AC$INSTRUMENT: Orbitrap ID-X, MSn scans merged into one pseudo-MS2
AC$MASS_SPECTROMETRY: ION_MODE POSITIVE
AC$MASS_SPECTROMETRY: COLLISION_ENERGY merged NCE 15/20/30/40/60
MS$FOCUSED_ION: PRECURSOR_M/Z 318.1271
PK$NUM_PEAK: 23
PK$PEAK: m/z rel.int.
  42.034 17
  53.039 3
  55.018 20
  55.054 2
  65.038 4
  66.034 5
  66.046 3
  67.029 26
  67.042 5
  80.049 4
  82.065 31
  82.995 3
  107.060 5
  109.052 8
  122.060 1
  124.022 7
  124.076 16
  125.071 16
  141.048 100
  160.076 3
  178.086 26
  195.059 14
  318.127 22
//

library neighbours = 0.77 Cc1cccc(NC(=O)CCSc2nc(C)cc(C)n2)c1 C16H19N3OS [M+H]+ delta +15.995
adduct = [M+H]+
candidate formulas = C16H19N3O2S (+0.1 ppm), C9H19N9S2 (-2.1 ppm), C11H22F3N3S2 (-2.8 ppm), C10H22Cl2FN5O (+4.0 ppm), C11H14F3N7O (-4.3 ppm); 24 CHNOPSFCl formulas within 5 ppm
formula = C16H19N3O2S
fragments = 195.059 C9H11N2OS+; 178.086 C10H12NO2+; 141.048 C6H9N2S+; 124.076 C7H10NO+; 109.052 C6H7NO+; 82.065 C5H8N+; 55.018 C3H3O+; 42.034 C2H4N+
smiles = COc1ccccc1NC(=O)CCSc1nc(C)cc(C)n1
